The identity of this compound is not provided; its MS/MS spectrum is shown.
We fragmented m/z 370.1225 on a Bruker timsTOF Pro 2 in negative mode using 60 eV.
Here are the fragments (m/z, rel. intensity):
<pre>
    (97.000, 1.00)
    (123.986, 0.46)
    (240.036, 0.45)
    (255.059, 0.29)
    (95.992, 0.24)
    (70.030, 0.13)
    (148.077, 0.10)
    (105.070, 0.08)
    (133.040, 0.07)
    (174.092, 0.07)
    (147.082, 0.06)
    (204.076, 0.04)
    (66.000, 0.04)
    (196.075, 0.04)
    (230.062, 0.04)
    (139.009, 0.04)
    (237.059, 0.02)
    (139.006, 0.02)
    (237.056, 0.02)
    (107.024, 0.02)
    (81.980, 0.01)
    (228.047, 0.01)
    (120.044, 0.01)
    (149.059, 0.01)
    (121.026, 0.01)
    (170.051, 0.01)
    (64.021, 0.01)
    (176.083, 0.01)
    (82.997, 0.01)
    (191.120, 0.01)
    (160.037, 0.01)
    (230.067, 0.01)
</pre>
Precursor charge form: [M-H]-. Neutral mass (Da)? 371.1304. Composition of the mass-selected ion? C19H20N3O3S-. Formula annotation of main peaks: 255.059 C14H11N2OS-, 240.036 C13H8N2OS-, 123.986 C5H2NOS-, 97.000 C4H3NS-, 95.992 C4H2NS-. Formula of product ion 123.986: C5H2NOS-. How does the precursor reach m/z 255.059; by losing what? C5H9NO2. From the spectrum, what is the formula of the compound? C19H21N3O3S. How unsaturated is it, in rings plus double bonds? 11. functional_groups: amide; lactam; benzene ring; thiophene. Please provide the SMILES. CCc1ccc(C(=O)Nc2sccc2C(=O)N2CCNC(=O)CC2)cc1. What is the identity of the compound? 4-ethyl-N-[3-(5-oxo-1,4-diazepane-1-carbonyl)thiophen-2-yl]benzamide.
